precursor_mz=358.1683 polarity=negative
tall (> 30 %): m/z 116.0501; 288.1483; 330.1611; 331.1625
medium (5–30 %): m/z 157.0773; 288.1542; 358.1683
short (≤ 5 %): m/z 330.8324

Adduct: [M-H]-
Neutral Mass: 359.1758
Formula: C18H22FN5O2
Groups: amide; benzene ring; pyrrolidine; aryl fluoride
Smiles: CC(=O)N1CCC(C)(C(=O)Nc2nnn(Cc3ccccc3F)c2C)C1
Instrument: Bruker timsTOF Pro 2
Collision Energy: 20 eV
Ccs: 198.6
